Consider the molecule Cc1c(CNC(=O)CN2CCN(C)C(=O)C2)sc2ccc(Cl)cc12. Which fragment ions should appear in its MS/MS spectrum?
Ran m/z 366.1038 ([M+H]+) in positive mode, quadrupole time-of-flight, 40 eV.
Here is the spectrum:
(99.0920 15) (C5H11N2+);(127.0869 10) (C6H11N2O+);(160.0344 18) (C10H8S+);(162.0243 4);(195.0034 100) (C10H8ClS+)
CCS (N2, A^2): 195.7
